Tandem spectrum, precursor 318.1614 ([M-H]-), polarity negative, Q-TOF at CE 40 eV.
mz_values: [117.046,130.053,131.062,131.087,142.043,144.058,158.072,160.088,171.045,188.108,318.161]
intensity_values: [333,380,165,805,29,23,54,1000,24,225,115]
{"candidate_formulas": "C20H21N3O (+0.7 ppm), C13H18FN9 (+5.5 ppm), C16H27ClFNO2 (-8.6 ppm); 23 CHNOPSFCl formulas within 10 ppm", "formula": "C20H21N3O", "smiles": "Cc1cccc(C2(C(=O)N(C)Cc3nc4ccccc4[nH]3)CC2)c1"}
